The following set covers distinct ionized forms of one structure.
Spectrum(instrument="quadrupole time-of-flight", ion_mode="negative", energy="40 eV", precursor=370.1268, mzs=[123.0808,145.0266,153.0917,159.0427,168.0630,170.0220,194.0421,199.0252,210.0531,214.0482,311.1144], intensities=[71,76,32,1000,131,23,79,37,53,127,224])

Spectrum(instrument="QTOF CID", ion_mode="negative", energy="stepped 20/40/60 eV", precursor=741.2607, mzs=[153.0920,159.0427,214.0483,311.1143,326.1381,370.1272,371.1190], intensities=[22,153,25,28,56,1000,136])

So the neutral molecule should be 371.1341 from 370.1268 as [M-H]-, 371.1340 from 741.2607 as [2M-H]-.
{"formula": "C18H20F3NO4", "fragments": "from the [2M-H]- precursor, 370.1272 C18H19F3NO4-; 159.0427 C8H6F3-", "smiles": "O=C(O)CN(Cc1ccc(C(F)(F)F)cc1)C(=O)C1CC12CCOCC2"}
